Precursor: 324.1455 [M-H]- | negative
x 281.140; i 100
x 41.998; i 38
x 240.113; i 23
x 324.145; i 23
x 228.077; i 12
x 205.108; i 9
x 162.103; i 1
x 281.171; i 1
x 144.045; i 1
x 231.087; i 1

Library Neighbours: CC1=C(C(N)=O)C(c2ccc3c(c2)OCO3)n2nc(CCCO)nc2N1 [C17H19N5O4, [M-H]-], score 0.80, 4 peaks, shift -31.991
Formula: C17H19N5O2
Diagnostic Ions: 41.998 = cyanate
Smiles: CC1=C(C(=O)Nc2ccccc2)C(c2cn(C)nc2C)NC(=O)N1
Instrument: Orbitrap ID-X
Collision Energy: NCE 20
